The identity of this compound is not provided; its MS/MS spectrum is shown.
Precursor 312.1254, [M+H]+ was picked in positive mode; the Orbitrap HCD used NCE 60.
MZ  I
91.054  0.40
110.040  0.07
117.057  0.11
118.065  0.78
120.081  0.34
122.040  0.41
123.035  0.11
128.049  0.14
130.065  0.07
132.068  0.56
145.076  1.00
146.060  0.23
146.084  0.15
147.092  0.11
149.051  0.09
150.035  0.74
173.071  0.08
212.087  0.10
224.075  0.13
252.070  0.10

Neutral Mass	311.1182
Precursor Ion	C16H15FN5O+
Fragments	122.040 C7H5FN+; 110.040 C6H5FN+; 91.054 C7H7+
Formula	C16H14FN5O
Rdbe	12
Groups	amide, benzene ring, aryl fluoride
Smiles	Cc1ccccc1-n1nnc(C(=O)Nc2ccc(F)cc2)c1N
